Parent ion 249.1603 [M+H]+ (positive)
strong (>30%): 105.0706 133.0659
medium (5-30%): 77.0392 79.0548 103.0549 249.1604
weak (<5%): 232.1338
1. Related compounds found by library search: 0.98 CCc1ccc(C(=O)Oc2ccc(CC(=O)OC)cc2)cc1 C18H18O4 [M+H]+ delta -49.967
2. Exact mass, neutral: 248.1525
3. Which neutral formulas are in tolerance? C7H20N8S (-0.6 ppm), C14H20N2O2 (+2.2 ppm), C9H21ClN6 (+5.6 ppm); 7 CHNOPSFCl formulas within 10 ppm
4. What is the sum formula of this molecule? C14H20N2O2
5. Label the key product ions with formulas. 133.0659 C9H9O+, 105.0706 C8H9+, 103.0549 C8H7+, 77.0392 C6H5+
6. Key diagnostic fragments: 77.0392 = phenyl
7. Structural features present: amide, primary amine, benzene ring, morpholine
8. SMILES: Cc1ccc(C)c(C(=O)N2CCOC(CN)C2)c1
9. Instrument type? Bruker timsTOF Pro 2
10. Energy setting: 20/40/60 eV combined
11. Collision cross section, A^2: 159.2
